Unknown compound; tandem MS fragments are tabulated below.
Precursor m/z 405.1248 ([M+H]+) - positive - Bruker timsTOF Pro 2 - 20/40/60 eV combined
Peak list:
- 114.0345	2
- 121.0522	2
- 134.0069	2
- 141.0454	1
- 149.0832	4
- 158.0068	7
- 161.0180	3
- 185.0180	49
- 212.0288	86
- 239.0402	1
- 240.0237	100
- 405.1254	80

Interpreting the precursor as [M+H]+ gives M = 405.1248 - 1.0073, i.e. 404.1175 Da.
Of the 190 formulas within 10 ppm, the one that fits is C19H16N8OS (+1.8 ppm, RDBE 16).
Breaking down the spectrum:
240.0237 C12H6N3OS+, loss of C7H11N5
212.0288 C11H6N3S+, loss of C8H11N5O
149.0832 C7H9N4+, loss of C12H8N4OS
Which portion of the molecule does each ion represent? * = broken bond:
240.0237 *C(=O)c1nccnc1-c1nc2ccccc2s1
212.0288 *c1nccnc1-c1nc2ccccc2s1
149.0832 *CCCc1n[nH]c(N)c1C#N
Annotation: N#Cc1c(CCCNC(=O)c2nccnc2-c2nc3ccccc3s2)n[nH]c1N, C19H16N8OS
